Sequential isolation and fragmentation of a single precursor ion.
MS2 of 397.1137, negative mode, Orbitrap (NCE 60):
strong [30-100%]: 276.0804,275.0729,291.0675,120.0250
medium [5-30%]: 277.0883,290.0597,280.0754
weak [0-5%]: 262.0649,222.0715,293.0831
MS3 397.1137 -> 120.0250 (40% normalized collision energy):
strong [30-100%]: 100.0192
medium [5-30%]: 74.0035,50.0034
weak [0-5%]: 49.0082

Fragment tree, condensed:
C20H18FN4O2S- -(C13H15N3O2S)-> C7H3FN-
Adduct	[M-H]-
Formula	C20H19FN4O2S
Class	Organoheterocyclic compounds > Quinolines and derivatives > Aminoquinolines and derivatives
Smiles	c12cc(S(=O)(=O)C(C)(C)C)ccc1nccc2Nc1n[nH]c2ccc(F)cc12
